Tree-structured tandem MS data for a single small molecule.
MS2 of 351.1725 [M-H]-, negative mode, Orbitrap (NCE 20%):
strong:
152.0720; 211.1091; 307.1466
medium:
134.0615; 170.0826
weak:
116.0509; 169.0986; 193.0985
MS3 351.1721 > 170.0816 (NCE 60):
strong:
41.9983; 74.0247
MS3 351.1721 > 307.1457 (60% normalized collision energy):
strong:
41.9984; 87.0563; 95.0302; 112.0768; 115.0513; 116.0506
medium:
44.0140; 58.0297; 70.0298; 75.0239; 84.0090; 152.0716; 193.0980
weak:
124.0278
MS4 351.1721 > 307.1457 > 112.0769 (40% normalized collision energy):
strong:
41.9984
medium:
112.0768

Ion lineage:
C18H24FN2O4- -(C10H12FNO)-> C8H12NO3-
C18H24FN2O4- -(C2H4O)-> C16H20FN2O3- -(C10H10FNO2)-> C6H10NO-
FORMULA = C18H25FN2O4
SMILES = CC(O)C(NC(=O)C1CCCC1)C(=O)NCC(O)c1ccccc1F
